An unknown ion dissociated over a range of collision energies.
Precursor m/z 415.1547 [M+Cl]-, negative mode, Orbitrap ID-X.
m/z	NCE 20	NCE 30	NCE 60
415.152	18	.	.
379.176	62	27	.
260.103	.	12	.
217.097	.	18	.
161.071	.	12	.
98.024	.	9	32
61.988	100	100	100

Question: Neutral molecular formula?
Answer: C21H24N4O3
Question: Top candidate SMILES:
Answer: C(NC(=O)CCNC(=O)C1CC(=O)N(Cc2ccccc2)C1)c1cccnc1
